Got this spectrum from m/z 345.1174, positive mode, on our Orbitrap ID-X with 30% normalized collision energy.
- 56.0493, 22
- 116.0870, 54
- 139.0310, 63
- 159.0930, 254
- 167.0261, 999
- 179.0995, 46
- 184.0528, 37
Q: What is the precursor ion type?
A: [M+H]+
Q: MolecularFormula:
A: C16H19ClF2N2O2
Q: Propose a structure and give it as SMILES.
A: O=C(NC1CCC(F)(F)CC1)NC1CCOc2c(Cl)cccc21
